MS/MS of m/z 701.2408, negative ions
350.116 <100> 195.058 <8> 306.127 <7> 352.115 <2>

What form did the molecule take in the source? [2M-H]-. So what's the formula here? C18H22ClNO4. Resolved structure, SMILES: CC1(C(=O)O)CCN(C(=O)C2(c3ccc(Cl)cc3)CCOCC2)C1. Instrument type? Bruker timsTOF Pro 2. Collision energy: 40 eV. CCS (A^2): 252.8.
